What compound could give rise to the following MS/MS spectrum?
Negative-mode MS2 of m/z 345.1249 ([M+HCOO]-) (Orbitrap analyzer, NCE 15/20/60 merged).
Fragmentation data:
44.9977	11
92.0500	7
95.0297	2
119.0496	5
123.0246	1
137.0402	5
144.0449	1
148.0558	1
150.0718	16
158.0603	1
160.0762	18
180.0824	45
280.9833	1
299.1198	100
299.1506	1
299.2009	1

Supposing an [M+HCOO]- ion, M works out to 345.1249 - 44.9982 = 300.1267 Da.
Elemental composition C17H17FN2O2 (-2.4 ppm, RDBE 10), picked from 20 formulas within 5 ppm.
Explained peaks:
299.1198 C17H16FN2O2-, loss of formic acid from the adduct (CH2O2)
160.0762 C10H10NO-, loss of C8H8FNO3
150.0718 C9H9FN-, loss of C9H9NO4
119.0496 C8H7O-, loss of C10H11FN2O3
92.0500 C6H6N-, loss of C12H12FNO4
Q: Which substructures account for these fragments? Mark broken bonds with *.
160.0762 *c1ccc(C2CN(*)CCO2)cc1
92.0500 *Nc1ccccc1
Verdict: O=C(Nc1ccccc1)N1CCOC(c2ccc(F)cc2)C1 (formula C17H17FN2O2).
